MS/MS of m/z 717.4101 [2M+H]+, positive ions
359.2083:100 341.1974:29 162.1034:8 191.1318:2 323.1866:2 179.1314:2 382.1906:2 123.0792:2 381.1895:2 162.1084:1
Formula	C19H26N4O3
Fragments	359.2083 C19H27N4O3+, 341.1974 C19H25N4O2+, 162.1034 C9H12N3+
Smiles	Cc1cc(C)cc(OCC(=O)NCC2CC(c3nncn3C)CC2O)c1
Instrument	Bruker timsTOF Pro 2
Collision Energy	stepped 20/40/60 eV
Ccs	262.4
